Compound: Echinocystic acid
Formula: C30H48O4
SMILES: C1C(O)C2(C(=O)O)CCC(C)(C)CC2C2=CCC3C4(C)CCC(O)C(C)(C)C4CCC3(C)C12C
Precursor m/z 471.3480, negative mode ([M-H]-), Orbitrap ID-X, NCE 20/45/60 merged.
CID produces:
# BIG PEAKS, > 30 %
471.3461 [C30H47O4-]
# MID-SIZE PEAKS, 5–30 %
407.3303 [C29H43O-]
# SMALL PEAKS, ≤ 5 %
60.9928, 391.2985 [C28H39O-], 425.3405 [C29H45O2-]
